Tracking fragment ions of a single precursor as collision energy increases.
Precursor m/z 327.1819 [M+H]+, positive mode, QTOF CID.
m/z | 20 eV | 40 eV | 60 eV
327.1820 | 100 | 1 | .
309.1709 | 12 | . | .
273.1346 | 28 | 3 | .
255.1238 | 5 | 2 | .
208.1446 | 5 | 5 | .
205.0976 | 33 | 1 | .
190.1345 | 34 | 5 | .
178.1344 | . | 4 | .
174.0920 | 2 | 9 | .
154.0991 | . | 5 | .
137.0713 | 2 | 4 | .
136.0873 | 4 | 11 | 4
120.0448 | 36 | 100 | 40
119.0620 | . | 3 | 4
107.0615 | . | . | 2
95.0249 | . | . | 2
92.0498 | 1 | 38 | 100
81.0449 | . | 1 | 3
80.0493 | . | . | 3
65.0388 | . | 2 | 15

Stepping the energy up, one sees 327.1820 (C18H23N4O2+) lose its lead to 92.0498 (C6H6N+).
FRAGMENTS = 309.1709 C18H21N4O+, 273.1346 C14H17N4O2+, 205.0976 C11H13N2O2+, 190.1345 C11H16N3+, 136.0873 C7H10N3+, 120.0448 C7H6NO+, 92.0498 C6H6N+
FORMULA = C18H22N4O2
SMILES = Cc1ccncc1C(=O)NC1CCOC1c1cnn(CC2CC2)c1
